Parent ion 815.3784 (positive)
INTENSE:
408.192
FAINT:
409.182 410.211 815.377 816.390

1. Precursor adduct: [2M+H]+
2. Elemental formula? C23H25N3O4
3. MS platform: Bruker timsTOF Pro 2
4. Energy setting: 20 eV
5. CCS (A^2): 282.9
